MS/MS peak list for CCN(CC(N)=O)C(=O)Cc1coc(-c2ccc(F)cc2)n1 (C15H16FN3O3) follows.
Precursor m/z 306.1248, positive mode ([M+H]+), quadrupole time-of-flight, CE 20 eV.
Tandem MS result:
mz,intensity,formula
103.087,43,C4H11N2O+
176.051,65,C10H7FNO+
204.046,257,C11H7FNO2+
261.105,999,C14H14FN2O2+
289.100,522,C15H14FN2O3+
306.125,32,C15H17FN3O3+
Collision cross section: 166.8
